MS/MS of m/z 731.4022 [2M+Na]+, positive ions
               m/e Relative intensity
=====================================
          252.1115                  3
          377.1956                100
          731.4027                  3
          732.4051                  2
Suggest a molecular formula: C20H26N4O2
Peak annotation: 377.1956 C20H26N4NaO2+, 252.1115 C13H15N3NaO+
Compound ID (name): N-cyclohexyl-4-(1H-indole-5-carbonyl)piperazine-1-carboxamide
Suggested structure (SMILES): C1CCCC(NC(=O)N2CCN(C(=O)c3ccc4[nH]ccc4c3)CC2)C1
MS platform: Bruker timsTOF Pro 2
Which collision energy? 20/40/60 eV combined
Collision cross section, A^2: 267.3
